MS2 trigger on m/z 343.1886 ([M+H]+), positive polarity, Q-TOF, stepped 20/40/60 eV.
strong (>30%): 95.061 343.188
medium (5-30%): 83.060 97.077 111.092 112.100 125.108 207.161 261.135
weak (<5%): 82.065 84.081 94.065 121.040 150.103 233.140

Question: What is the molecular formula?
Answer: C17H22N6O2
Question: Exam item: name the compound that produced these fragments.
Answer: 4-{[3-(furan-2-yl)-1,2,4-oxadiazol-5-yl]methyl}-2-methyl-1-[(1-methyl-1H-imidazol-2-yl)methyl]piperazine
Question: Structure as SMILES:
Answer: CC1CN(Cc2nc(-c3ccco3)no2)CCN1Cc1nccn1C
